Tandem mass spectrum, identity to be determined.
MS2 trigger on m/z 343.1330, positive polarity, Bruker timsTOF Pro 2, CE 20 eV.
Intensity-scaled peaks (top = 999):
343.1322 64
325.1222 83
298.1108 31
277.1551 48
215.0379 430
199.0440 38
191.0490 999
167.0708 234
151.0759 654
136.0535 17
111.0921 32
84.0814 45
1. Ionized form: [M+H]+
2. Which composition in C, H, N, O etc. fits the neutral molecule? C15H22N2O5S
3. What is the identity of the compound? 4,5-dimethoxy-2-methyl-N-(2-oxoazepan-3-yl)benzene-1-sulfonamide
4. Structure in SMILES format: COc1cc(C)c(S(=O)(=O)NC2CCCCNC2=O)cc1OC
